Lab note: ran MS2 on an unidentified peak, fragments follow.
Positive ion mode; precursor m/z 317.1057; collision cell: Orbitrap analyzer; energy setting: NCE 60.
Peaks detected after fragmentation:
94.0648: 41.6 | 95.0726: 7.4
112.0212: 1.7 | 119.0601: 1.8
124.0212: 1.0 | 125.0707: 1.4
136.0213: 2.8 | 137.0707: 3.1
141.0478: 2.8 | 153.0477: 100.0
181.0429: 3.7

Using [M+H]+, the arithmetic 317.1057 - 1.0073 gives 316.0984 Da for M.
Formula: C15H16N4O2S, -3.1 ppm, RDBE 10 (one of 29 candidates at 5 ppm).
Fragment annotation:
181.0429 C8H9N2OS+, loss of C7H8N2O
153.0477 C7H9N2S+, loss of C8H8N2O2
137.0707 C7H9N2O+, loss of C8H8N2OS
94.0648 C6H8N+, loss of C9H9N3O2S
Bond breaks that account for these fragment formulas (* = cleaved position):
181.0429 *C(=O)CSc1nc(C)cc(C)n1
153.0477 *CSc1nc(C)cc(C)n1
137.0707 *NN=Cc1cccc(O)c1
Annotated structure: 2-[(4,6-dimethyl-2-pyrimidinyl)sulfanyl]-N'-(3-hydroxybenzylidene)acetohydrazide (C15H16N4O2S), Cc1cc(C)nc(SCC(=O)NN=Cc2cccc(O)c2)n1
